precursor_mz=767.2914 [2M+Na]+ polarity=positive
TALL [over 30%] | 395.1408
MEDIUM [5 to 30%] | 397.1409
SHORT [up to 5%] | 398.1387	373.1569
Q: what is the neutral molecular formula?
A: C20H24N2O3S
Q: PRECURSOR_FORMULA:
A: C40H48N4NaO6S2+
Q: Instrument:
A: Bruker timsTOF Pro 2
Q: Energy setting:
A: 20 eV
Q: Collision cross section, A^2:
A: 272.8
